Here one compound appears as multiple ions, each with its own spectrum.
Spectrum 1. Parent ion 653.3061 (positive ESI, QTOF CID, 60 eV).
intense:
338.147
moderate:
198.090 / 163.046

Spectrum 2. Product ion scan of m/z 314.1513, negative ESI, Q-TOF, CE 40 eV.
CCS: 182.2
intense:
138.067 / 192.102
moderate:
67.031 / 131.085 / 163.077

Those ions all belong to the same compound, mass 315.1584 from 653.3061 as [2M+Na]+, 315.1586 from 314.1513 as [M-H]-.
formula: C17H21N3O3
fragments: from the [M-H]- precursor, 192.102 C11H14NO2-; 163.077 C10H11O2-; 138.067 C6H8N3O-; 131.085 C10H11-; 67.031 C3H3N2-
smiles: n1(C(C)C(=O)NCC(Cc2cccc(C)c2)C(=O)O)cccn1
